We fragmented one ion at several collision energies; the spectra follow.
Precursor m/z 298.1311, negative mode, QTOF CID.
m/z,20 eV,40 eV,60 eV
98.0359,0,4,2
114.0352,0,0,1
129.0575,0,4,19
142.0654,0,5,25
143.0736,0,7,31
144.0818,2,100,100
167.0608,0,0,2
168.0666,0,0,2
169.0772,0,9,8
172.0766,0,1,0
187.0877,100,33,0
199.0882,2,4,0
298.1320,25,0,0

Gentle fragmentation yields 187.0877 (C11H11N2O-) as the main ion, while stronger fragmentation makes 144.0818 (C10H10N-) the main ion.
ADDUCT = [M-H]-
FRAGMENTS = 187.0877 C11H11N2O-, 144.0818 C10H10N-, 143.0736 C10H9N-, 142.0654 C10H8N-, 129.0575 C9H7N-
FORMULA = C15H17N5O2
SMILES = Cn1c(CNC(=O)c2cc3c(C)c(C)ccc3[nH]2)n[nH]c1=O
